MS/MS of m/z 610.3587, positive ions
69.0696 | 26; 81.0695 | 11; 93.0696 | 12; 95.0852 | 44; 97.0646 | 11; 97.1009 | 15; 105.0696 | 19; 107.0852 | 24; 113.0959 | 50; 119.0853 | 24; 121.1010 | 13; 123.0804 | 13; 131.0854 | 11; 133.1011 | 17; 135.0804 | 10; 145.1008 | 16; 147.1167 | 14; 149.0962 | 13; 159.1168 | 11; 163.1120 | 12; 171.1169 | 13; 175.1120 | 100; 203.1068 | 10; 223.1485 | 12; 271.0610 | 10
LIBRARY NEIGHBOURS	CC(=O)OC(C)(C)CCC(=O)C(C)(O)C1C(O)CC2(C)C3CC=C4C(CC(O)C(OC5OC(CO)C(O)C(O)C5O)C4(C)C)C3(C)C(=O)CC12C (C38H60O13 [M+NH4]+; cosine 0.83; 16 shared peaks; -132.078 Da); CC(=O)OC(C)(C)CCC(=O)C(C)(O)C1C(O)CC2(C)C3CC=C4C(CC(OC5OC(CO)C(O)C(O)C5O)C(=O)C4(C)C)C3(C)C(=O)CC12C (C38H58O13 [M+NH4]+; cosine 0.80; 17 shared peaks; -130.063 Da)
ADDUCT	[M+NH4]+
FORMULA	C32H48O10
NP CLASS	Terpenoids / Triterpenoids
SMILES	CC(=O)OC(C)(C)CCC(=O)C(C)(O)C1C(O)CC2(C)C3CC=C(C(C)(C)C(=O)O)C(CC(=O)O)C3(C)C(=O)CC12C
REPORTED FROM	Trichosanthes cucumeroides
INSTRUMENT	Orbitrap ID-X
COLLISION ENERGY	NCE 60%
